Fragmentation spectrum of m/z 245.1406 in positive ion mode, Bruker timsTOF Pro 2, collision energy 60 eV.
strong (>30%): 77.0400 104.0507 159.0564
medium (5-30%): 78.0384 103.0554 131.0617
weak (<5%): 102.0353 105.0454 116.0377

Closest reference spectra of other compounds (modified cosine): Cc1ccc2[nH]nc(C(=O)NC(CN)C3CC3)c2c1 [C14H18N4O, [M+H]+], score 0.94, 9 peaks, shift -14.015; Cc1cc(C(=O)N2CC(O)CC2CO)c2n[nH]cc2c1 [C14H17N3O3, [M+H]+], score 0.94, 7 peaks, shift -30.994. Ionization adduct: [M+H]+. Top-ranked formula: C13H16N4O. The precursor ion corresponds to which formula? C13H17N4O+. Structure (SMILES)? Cc1ccc2[nH]nc(C(=O)N3CCC(N)C3)c2c1.
